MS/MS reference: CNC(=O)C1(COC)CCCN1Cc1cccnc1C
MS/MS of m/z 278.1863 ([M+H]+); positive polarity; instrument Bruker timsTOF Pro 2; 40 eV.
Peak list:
Strong (> 30 %): m/z 106.0656
Medium (5–30 %): m/z 77.0386,79.0544,93.0577,108.0812,114.0918
Weak (≤ 5 %): m/z 78.0338,82.0652,84.0811,219.1480
